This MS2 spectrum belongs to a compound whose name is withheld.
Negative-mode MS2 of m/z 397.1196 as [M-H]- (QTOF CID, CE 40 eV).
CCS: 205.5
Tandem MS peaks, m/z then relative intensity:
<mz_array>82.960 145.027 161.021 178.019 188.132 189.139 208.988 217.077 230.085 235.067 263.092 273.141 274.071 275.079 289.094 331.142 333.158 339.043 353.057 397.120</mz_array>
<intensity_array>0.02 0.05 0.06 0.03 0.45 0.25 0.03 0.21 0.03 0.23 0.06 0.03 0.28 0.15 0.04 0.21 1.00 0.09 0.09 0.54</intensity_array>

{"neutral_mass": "398.1276", "precursor_ion": "C19H20F3N2O2S-", "formula": "C19H21F3N2O2S", "name": "N-(2-butyl-2,3-dihydro-1H-isoindol-5-yl)-2-(trifluoromethyl)benzene-1-sulfonamide", "smiles": "CCCCN1Cc2ccc(NS(=O)(=O)c3ccccc3C(F)(F)F)cc2C1"}
